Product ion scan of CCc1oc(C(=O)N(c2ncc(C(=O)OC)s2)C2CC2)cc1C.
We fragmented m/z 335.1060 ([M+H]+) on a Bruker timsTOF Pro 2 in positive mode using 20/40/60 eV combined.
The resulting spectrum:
BIG PEAKS [>30%] at m/z 137.0603 [C8H9O2+].
MID-SIZE PEAKS [5-30%] at m/z 79.0543 [C6H7+] / 81.0699 [C6H9+] / 335.1065 [C16H19N2O4S+].
SMALL PEAKS [<5%] at m/z 176.1077 [C11H14NO+].
CCS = 177.1
